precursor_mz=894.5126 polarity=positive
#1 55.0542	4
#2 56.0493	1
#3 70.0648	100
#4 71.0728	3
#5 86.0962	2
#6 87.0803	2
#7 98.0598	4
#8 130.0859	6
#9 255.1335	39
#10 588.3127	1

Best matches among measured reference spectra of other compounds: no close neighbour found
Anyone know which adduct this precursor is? [M+H]+
Neutral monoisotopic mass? 893.5051
Based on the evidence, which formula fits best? C50H67N7O8
Annotate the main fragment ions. 255.1335 C12H19N2O4+, 130.0859 C6H12NO2+, 70.0648 C4H8N+, 55.0542 C4H7+
Anyone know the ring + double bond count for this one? 21
Assigned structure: COC(=O)NC(C(=O)N1CCCC1C(=O)Nc1ccc(C2CCC(c3ccc(NC(=O)C4CCCN4C(=O)C(NC(=O)OC)C(C)C)cc3)N2c2ccc(C(C)(C)C)cc2)cc1)C(C)C
Any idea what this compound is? Ombitasvir
Instrument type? Orbitrap ID-X, MSn scans merged into one pseudo-MS2
CE: merged NCE 20/30/40/60
